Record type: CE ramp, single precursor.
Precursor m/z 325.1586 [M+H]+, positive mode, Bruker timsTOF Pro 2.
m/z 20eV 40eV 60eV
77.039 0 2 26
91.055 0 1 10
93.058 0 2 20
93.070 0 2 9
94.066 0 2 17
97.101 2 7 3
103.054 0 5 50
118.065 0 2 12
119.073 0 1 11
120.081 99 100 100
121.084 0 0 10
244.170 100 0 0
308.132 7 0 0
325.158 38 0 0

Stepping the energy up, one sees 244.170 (C16H22NO+) lose its lead to 120.081 (C8H10N+).
formula	C16H24N2O3S
smiles	CCc1ccc(NC(=O)CC2CCCCC2)cc1S(N)(=O)=O
